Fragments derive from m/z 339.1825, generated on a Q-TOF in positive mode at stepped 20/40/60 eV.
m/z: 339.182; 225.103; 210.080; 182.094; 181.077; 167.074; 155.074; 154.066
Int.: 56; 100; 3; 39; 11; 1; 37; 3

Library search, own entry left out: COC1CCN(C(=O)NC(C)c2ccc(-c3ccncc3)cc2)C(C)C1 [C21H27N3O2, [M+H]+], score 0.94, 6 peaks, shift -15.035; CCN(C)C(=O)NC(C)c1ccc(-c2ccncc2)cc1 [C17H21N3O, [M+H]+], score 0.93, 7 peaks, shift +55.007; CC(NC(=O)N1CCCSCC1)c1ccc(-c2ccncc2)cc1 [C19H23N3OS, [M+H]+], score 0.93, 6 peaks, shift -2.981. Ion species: [M+H]+. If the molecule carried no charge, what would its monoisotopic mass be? 338.1743. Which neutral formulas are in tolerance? C12H22N10S (+0.8 ppm), C19H22N4O2 (+2.8 ppm), C11H27ClN8S (-4.6 ppm), C16H26N4O2S (-7.2 ppm); 37 CHNOPSFCl formulas within 10 ppm. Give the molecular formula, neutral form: C19H22N4O2. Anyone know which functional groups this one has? lactam, urea, benzene ring, pyridine, piperazine. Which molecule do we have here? 2-methyl-3-oxo-N-{1-[4-(pyridin-4-yl)phenyl]ethyl}piperazine-1-carboxamide. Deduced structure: CC(NC(=O)N1CCNC(=O)C1C)c1ccc(-c2ccncc2)cc1.
